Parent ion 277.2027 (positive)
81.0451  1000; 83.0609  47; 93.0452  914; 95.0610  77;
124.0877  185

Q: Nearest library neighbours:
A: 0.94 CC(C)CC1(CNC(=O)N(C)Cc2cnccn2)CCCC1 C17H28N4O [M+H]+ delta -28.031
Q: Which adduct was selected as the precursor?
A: [M+H]+
Q: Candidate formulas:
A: C15H24N4O (+1.5 ppm), C12H25FN4O2 (-2.6 ppm), C15H32S2 (+3.2 ppm), C14H29ClN2O (-5.1 ppm), C14H28O5 (+6.3 ppm); 7 CHNOPSFCl formulas within 10 ppm
Q: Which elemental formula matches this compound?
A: C15H24N4O
Q: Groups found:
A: urea
Q: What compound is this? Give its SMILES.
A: C1CCC(C)C(NC(=O)N(C)Cc2cnccn2)C1C
Q: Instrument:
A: Bruker timsTOF Pro 2
Q: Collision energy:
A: 60 eV
Q: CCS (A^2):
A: 166.1
